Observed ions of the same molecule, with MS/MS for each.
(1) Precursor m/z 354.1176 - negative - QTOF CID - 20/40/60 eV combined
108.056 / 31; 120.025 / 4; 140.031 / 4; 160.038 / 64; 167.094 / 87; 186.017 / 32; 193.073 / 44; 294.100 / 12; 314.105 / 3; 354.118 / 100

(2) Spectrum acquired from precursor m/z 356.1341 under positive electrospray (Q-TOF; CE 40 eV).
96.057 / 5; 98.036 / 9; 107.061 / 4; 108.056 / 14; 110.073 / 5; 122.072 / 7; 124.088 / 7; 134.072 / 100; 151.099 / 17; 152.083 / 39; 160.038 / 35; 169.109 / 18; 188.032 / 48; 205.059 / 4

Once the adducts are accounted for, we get 355.1249 from 354.1176 as [M-H]-; 355.1268 from 356.1341 as [M+H]+.
{"formula": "C15H16F3N5O2", "fragments": "from the [M-H]- precursor, 193.073 C8H9N4O2-; 186.017 C8H3F3NO-; 167.094 C7H11N4O-; 160.038 C7H5F3N-; 108.056 C5H6N3-", "name": "N-{[(2R,5S)-5-(1H-1,2,4-triazol-5-yl)oxolan-2-yl]methyl}-2-[4-(trifluoromethyl)pyridin-3-yl]acetamide", "smiles": "O=C(Cc1cnccc1C(F)(F)F)NCC1CCC(c2ncn[nH]2)O1"}
